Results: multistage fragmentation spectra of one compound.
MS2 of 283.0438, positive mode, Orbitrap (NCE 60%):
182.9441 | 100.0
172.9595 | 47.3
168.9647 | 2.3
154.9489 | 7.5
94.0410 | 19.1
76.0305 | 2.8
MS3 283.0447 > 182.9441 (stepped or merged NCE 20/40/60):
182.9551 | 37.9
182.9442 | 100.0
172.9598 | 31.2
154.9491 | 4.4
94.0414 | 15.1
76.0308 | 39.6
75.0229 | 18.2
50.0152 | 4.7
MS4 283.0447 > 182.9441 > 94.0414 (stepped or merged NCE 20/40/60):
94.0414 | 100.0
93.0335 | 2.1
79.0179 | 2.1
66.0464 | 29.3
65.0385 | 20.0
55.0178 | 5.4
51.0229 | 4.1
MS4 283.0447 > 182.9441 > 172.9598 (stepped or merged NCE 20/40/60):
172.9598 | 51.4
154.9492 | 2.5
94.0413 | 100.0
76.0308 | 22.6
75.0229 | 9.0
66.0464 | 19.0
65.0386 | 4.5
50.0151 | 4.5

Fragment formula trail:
C12H16BrN2O+ -(C5H12N2)-> C7H4BrO+
{"adduct": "[M+H]+", "formula": "C12H15BrN2O", "smiles": "NCC1CCN(C(=O)c2ccc(Br)cc2)C1"}
